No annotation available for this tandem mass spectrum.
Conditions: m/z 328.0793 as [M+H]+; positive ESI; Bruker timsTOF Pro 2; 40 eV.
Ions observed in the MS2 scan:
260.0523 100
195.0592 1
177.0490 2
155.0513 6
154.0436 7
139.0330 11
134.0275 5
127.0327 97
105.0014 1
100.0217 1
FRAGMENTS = 260.0523 C9H14N3O2S2+, 139.0330 C6H7N2S+, 127.0327 C5H7N2S+
FORMULA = C13H17N3O3S2
RDBE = 7
GROUPS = amide, sulfonamide, thiazole
SMILES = O=C(Nc1nc2c(s1)CN(S(=O)(=O)C1CC1)CC2)C1CC1
